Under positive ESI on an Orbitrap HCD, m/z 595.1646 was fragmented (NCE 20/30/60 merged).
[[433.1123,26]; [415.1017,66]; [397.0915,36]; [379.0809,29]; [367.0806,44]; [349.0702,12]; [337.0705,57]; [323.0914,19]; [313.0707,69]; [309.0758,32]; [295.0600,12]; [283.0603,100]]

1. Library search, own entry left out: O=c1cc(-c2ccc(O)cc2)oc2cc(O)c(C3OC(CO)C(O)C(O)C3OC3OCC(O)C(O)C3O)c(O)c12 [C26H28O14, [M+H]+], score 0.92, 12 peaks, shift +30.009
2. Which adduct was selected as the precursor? [M+H]+
3. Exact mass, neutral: 594.1585
4. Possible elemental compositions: C27H30O15 (-1.9 ppm), C27H26F4N4O5S (+2.2 ppm), C17H33F3N2O15S (+3.3 ppm), C24H37Cl2N4O5PS (-4.4 ppm); 449 CHNOPSFCl formulas within 5 ppm
5. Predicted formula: C27H30O15
6. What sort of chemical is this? Phenylpropanoids and polyketides / Flavonoids
7. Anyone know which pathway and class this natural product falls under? Shikimates and Phenylpropanoids; Flavonoids; Flavones
8. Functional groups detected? phenol, alcohol, glycoside, benzene ring
9. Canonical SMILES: c1(O)c(C2OC(CO)C(O)C(O)C2O)c(OC2OC(CO)C(O)C(O)C2O)cc2oc(-c3ccc(O)cc3)cc(=O)c12
10. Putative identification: Saponarin
11. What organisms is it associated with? Plagiomnium cuspidatum, Hordeum vulgare, among others
